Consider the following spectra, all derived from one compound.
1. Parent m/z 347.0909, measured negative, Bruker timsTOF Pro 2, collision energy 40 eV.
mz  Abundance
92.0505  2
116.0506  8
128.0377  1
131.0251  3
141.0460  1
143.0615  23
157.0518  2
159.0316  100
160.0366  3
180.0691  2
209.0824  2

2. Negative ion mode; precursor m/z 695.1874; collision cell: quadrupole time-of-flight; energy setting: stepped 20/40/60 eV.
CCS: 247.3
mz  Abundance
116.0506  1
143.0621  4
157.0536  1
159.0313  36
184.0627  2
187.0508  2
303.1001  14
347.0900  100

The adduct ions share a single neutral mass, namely 348.0982 from 347.0909 as [M-H]-; 348.0973 from 695.1874 as [2M-H]-.
FORMULA	C17H12N6O3
FRAGMENTS	from the [2M-H]- precursor, 347.0900 C17H11N6O3-; 303.1001 C16H11N6O-; 159.0313 C7H3N4O-; 143.0621 C9H7N2-
SMILES	O=C(O)c1cc(C(=O)Nc2ccc3[nH]nnc3c2)n(-c2ccccc2)n1
